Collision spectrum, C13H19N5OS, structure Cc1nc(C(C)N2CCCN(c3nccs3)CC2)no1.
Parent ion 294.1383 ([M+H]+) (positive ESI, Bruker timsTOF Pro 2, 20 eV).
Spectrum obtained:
84.0809/0.034; 127.0331/0.052; 141.0484/0.127; 153.0483/0.029; 167.0634/0.023; 210.1064/1.000; 212.1024/0.061; 294.1390/0.369
Collision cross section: 160.4
